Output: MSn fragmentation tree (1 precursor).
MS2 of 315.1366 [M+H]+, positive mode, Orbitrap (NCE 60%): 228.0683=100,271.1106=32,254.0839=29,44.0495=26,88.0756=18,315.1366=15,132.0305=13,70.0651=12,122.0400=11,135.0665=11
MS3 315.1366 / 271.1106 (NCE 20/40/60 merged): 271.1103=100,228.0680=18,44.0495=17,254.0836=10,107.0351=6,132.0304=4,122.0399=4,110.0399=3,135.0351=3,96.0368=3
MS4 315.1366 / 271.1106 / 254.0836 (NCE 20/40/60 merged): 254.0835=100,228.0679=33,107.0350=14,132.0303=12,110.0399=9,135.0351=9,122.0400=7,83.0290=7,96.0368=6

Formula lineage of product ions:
C15H16FN6O+, minus C2H4O gives C13H12FN6+, minus H3N gives C13H9FN5+
Elemental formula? C15H15FN6O. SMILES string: Fc1ccc(Nc2nc(N3CCOCC3)c3[nH]cnc3n2)cc1.
